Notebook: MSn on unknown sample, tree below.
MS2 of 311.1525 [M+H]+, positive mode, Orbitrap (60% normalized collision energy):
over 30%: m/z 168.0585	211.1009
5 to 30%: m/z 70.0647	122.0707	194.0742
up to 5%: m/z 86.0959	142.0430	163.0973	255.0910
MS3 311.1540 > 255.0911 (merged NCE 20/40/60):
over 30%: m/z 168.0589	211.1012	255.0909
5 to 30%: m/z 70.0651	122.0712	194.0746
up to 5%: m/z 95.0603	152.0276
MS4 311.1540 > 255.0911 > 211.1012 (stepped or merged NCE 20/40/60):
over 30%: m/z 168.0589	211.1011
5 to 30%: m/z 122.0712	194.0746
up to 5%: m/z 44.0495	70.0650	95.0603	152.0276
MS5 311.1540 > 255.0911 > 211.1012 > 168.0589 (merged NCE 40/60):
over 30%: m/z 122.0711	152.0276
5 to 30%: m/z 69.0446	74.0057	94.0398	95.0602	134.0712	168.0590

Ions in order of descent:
C14H23N4O2S+ -(C4H8)-> C10H15N4O2S+ -(CO2)-> C9H15N4S+ -(C2H5N)-> C7H10N3S+
FORMULA	C14H22N4O2S
SMILES	CSc1nccc(N2CCN(C(=O)OC(C)(C)C)CC2)n1
